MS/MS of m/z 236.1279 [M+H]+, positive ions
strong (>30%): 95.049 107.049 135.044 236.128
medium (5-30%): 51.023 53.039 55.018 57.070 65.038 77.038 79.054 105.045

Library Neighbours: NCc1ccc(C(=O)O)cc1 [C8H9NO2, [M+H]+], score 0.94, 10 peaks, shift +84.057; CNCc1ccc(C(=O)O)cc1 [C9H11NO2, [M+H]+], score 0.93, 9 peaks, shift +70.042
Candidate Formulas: C11H19F2NS (0.0 ppm), C13H17NO3 (-0.9 ppm), C8H18ClN5O (+2.7 ppm), C7H18N5O2P (+3.5 ppm); 5 CHNOPSFCl formulas within 5 ppm
Formula: C13H17NO3
Precursor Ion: C13H18NO3+
Smiles: CC(C)(C)C(=O)NCc1ccc(C(=O)O)cc1
Name: 4-[(2,2-DIMETHYLPROPANAMIDO)METHYL]BENZOIC ACID
Instrument: Orbitrap ID-X, MSn scans merged into one pseudo-MS2
Collision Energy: stepped or merged NCE 20/30/40/60
